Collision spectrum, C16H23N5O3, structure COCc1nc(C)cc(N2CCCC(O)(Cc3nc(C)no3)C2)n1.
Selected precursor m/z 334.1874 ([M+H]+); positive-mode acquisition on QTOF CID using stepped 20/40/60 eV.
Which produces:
| m/z | rel. int. | ion |
|---|---|---|
| 334.187 | 100 | C16H24N5O3+ |
| 236.140 | 68 | C12H18N3O2+ |
| 107.061 | 14 | C6H7N2+ |
| 98.060 | 12 | C5H8NO+ |
| 232.145 | 10 | C13H18N3O+ |
| 204.114 | 7 | C11H14N3O+ |
CCS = 181.1
